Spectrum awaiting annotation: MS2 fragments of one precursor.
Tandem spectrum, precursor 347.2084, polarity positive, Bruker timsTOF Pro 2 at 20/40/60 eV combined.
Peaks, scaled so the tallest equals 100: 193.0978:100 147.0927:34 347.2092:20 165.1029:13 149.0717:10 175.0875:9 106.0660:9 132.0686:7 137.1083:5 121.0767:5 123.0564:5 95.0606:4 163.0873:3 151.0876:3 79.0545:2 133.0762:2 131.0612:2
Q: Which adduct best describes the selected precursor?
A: [M+H]+
Q: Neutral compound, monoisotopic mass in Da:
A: 346.2005
Q: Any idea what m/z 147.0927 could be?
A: C9H11N2+
Q: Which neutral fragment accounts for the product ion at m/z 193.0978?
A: C8H14N2O
Q: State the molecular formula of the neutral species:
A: C18H26N4O3
Q: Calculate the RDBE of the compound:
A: 8
Q: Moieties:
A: amide, lactam, piperidine, pyrazole
Q: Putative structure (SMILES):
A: CN1CC2C(CCCN2C(=O)c2cn(C)nc2C2CCOCC2)C1=O
